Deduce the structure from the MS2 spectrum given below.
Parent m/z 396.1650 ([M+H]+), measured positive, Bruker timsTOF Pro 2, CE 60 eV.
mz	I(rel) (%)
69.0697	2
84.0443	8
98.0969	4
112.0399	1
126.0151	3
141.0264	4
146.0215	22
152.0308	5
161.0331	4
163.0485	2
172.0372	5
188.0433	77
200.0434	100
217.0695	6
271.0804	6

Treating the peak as [M+H]+ leaves a neutral of 396.1650 - 1.0073 = 395.1577 Da.
Q: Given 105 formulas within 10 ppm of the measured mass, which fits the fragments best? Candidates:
C13H26FN7O2S2 +1.0 ppm, 100%
C14H22N9O3P -1.5 ppm, 100%
C13H26N5O7P +1.9 ppm, 99%
C18H20F3N5O2 +2.1 ppm, 100%
C16H25F3N3O3P -2.1 ppm, 100%
Fragment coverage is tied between C18H20F3N5O2 and C14H22N9O3P; the assignment is C18H20F3N5O2 (+2.1 ppm, RDBE 10).
The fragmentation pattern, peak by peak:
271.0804 C11H10F3N4O+, loss of C7H11NO
217.0695 C8H8F3N4+, loss of C10H13NO2
200.0434 C8H5F3N3+, loss of C10H16N2O2
188.0433 C7H5F3N3+, loss of C11H16N2O2
98.0969 C6H12N+, loss of C12H9F3N4O2
84.0443 C4H6NO+, loss of C14H15F3N4O
Portions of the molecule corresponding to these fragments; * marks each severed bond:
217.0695 *NCc1nnc2ccc(C(F)(F)F)cn12
200.0434 *Cc1nnc2ccc(C(F)(F)F)cn12
188.0433 *c1nnc2ccc(C(F)(F)F)cn12
98.0969 *CN(*)C1CCCC1
Pretty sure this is O=C(NCc1nnc2ccc(C(F)(F)F)cn12)C1CC(=O)N(C2CCCC2)C1 - formula checks out as C18H20F3N5O2.
